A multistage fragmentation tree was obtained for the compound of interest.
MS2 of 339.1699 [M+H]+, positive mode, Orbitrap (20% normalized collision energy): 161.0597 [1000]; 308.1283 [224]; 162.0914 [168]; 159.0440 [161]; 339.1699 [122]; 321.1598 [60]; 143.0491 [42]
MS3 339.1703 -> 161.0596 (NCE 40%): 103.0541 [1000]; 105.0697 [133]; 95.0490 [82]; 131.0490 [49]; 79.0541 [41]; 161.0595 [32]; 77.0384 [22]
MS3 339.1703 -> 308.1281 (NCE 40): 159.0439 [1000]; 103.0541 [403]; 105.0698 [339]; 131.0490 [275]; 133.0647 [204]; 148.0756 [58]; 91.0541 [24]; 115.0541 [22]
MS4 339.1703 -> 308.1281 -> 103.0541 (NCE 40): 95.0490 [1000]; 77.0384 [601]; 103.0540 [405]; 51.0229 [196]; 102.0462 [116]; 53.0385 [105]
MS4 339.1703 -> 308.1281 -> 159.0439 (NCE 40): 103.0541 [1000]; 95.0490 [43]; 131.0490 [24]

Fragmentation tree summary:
C20H23N2O3+ -(C10H14N2O)-> C10H9O2+
C20H23N2O3+ -(CH5N)-> C19H18NO3+ -(C11H11NO3)-> C8H7+
C20H23N2O3+ -(CH5N)-> C19H18NO3+ -(C9H11NO)-> C10H7O2+
Which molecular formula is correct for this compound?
C20H22N2O3
Which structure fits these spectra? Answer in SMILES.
CNC(=O)c1cccc(CCNC(=O)c2cccc3c2CCOC3)c1
